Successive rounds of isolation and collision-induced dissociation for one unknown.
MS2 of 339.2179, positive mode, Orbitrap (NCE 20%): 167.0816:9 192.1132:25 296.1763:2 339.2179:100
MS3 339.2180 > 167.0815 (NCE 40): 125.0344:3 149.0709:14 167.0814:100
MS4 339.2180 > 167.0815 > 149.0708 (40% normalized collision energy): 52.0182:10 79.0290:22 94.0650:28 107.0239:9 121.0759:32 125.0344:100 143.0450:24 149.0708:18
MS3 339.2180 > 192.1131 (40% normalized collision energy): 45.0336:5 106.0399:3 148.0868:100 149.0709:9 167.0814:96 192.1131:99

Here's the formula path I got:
C20H27N4O+ -(C10H13N)-> C10H14N3O+
1. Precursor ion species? [M+H]+
2. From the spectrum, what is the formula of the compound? C20H26N4O
3. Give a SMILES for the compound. Cc1cccc(N2CCN(C(=O)c3cn4c(n3)CCCC4)CC2)c1C
4. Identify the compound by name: 1-(2,3-DIMETHYLPHENYL)-4-{5H,6H,7H,8H-IMIDAZO[1,2-A]PYRIDINE-2-CARBONYL}PIPERAZINE
